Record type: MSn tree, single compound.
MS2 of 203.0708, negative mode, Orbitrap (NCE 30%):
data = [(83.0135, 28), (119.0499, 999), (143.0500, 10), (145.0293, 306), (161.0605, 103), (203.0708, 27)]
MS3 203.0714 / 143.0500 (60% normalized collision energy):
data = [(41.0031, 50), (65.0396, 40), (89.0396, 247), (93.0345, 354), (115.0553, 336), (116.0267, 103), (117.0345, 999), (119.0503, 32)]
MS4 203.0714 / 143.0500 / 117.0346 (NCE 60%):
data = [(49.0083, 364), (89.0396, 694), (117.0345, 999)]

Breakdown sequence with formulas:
C12H11O3-, minus C2H4O2 gives C10H7O-, minus C2H2 gives C8H5O-
- Anyone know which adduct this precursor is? [M-H]-
- Identify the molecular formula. C12H12O3
- Into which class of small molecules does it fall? Styrenes
- SMILES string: CC(=O)C=C(O)C=Cc1ccc(O)cc1
